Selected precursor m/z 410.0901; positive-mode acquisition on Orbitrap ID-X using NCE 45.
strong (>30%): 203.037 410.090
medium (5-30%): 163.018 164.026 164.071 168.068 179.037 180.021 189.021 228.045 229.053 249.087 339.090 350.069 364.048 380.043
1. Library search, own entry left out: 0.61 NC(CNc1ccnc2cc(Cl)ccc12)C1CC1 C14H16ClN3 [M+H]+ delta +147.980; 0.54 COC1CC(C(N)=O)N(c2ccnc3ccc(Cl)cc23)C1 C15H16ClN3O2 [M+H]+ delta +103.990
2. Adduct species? [M+H]+
3. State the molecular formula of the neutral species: C21H16ClN3O4
4. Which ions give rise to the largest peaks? 364.048 C19H11ClN3O3+; 350.069 C19H13ClN3O2+; 249.087 C12H13N2O4+
5. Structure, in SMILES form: COc1cccc(OC)c1-c1cc(C(=O)O)nn1-c1ccnc2cc(Cl)ccc12
